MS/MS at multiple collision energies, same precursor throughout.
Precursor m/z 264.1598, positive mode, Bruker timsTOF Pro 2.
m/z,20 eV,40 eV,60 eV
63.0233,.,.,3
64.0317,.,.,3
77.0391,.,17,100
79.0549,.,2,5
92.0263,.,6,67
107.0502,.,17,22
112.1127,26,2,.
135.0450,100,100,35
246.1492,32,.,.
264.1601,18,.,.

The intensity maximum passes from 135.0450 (C8H7O2+) at low energy to 77.0391 (C6H5+) at high energy.
adduct: [M+H]+
fragments: 246.1492 C15H20NO2+; 135.0450 C8H7O2+; 112.1127 C7H14N+; 107.0502 C7H7O+; 92.0263 C6H4O+; 77.0391 C6H5+
formula: C15H21NO3
smiles: O(C)c1ccc(C(=O)N2CCCCC2C(C)O)cc1
